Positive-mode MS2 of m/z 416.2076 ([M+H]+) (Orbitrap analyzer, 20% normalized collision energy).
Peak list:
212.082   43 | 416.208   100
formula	C24H25N5O2
smiles	CC(=O)N1CC(C)(C)c2ccc(NC(=O)c3cccnc3NCc3ccncc3)cc21
